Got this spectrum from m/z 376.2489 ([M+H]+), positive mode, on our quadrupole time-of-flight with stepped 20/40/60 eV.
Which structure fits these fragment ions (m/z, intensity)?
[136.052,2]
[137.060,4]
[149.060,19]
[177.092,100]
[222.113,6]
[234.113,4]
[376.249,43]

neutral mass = 375.2410
formula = C22H33NO4
smiles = CC(C)(C(=O)NCC1CCCOC1C(C)(C)C)c1ccc2c(c1)OCCO2
name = N-[(2-tert-butyloxan-3-yl)methyl]-2-(2,3-dihydro-1,4-benzodioxin-6-yl)-2-methylpropanamide
